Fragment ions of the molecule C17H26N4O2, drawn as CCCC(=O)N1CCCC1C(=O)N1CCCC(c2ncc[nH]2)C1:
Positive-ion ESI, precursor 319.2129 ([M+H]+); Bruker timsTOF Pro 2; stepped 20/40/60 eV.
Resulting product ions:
70.066/27
123.093/6
140.108/43
152.119/43
168.103/31
249.171/3
319.213/100
